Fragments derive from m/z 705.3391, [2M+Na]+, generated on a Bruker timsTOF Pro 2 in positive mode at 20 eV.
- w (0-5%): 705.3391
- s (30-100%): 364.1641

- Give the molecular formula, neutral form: C19H23N3O3
